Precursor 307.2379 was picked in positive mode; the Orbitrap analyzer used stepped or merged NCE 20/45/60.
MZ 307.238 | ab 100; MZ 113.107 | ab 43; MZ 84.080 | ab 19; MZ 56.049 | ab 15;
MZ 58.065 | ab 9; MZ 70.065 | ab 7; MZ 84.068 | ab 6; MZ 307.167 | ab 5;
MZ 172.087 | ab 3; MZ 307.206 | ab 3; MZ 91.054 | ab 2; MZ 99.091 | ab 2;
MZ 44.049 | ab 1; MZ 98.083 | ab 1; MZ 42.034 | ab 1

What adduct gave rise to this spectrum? [M+H]+
Which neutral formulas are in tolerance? C18H30N2O2 (-0.3 ppm), C11H30N8S (-2.6 ppm), C11H27FN8O (+4.7 ppm); 5 CHNOPSFCl formulas within 5 ppm
Provide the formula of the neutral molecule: C18H30N2O2
SMILES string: Cc1ccc(C(C)C)c(OCCOCCN2CCNCC2)c1
